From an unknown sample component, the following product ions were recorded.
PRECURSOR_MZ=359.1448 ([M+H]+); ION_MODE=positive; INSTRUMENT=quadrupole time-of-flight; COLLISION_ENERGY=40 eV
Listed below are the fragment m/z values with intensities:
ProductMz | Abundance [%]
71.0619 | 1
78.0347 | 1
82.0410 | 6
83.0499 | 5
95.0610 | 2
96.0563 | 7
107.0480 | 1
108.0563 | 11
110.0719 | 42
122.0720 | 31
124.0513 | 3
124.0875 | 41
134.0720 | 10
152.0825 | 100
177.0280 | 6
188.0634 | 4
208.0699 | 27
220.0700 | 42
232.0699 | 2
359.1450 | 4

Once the [M+H]+ adduct is accounted for, M = 359.1448 - 1.0073 = 358.1375 Da.
Accurate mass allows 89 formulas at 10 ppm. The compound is C14H17F3N6O2 (+2.8 ppm, 8 rings plus double bonds).
Breaking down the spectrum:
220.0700 C8H9F3N3O+, loss of C6H9N3O
208.0699 C7H9F3N3O+, loss of C7H9N3O
188.0634 C7H8F2N3O+, loss of C7H10FN3O
177.0280 C6H4F3N2O+, loss of C8H14N4O
83.0499 C5H7O+, loss of C9H11F3N6O
Annotation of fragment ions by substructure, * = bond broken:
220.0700 *CN(C)c1nc(OC)cc(C(F)(F)F)n1
208.0699 *N(C)c1nc(OC)cc(C(F)(F)F)n1
177.0280 *c1nc(OC)cc(C(F)(F)F)n1
83.0499 *CC1OCCC1*
Verdict: COc1cc(C(F)(F)F)nc(N(C)CC2OCCC2c2ncn[nH]2)n1 (formula C14H17F3N6O2).
Mirror-image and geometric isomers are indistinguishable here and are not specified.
